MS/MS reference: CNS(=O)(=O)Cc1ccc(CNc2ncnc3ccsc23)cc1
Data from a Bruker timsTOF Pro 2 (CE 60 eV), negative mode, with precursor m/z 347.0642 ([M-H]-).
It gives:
{63.962, 196} "O2S-"
{64.970, 157} "HO2S-"
{81.975, 37}
{93.997, 378} "CH4NO2S-"
{116.025, 24}
{116.051, 83} "C8H6N-"
{147.997, 1000} "C6H2N3S-"
{149.006, 111} "C8H5OS-"
{150.014, 202} "C6H4N3S-"
{252.060, 439} "C14H10N3S-"
Ion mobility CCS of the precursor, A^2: 184.4
